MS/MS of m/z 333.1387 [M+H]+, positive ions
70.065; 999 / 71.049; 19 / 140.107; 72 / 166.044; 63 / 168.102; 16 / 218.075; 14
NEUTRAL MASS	332.1307
FORMULA	C16H20N4O2S
FRAGMENTS	166.044 C7H8N3S+, 140.107 C8H14NO+, 70.065 C4H8N+
SMILES	CCCC(=O)N1CCCC1C(=O)Nc1cc(-c2cccs2)n[nH]1
INSTRUMENT	Bruker timsTOF Pro 2
COLLISION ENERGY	40 eV
CCS	183.1
